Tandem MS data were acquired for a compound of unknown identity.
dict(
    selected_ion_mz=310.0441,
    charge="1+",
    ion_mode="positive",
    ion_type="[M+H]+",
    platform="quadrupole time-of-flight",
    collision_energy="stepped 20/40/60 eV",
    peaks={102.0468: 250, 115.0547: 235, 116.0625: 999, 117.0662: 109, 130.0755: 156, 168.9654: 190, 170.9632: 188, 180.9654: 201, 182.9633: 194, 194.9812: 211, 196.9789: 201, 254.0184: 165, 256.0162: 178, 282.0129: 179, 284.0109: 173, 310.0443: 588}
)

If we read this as [M+H]+, the neutral should be 310.0441 - 1.0073 = 309.0368 Da.
Allowing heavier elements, C14H16BrNO2 fits at +1.2 ppm (RDBE 7).
Working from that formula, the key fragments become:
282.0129 C12H13BrNO2+, loss of ethylene (C2H4)
254.0184 C11H13BrNO+, loss of C3H4O
194.9812 C9H8Br+, loss of C5H9NO2
180.9654 C8H6Br+, loss of C6H11NO2
168.9654 C7H6Br+, loss of C7H11NO2
Fragment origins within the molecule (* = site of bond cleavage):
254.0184 *N(*)C(=O)C1(c2ccc(Br)cc2)CCC1
Taken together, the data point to O=C(N1CC(O)C1)C1(c2ccc(Br)cc2)CCC1 (C14H16BrNO2).
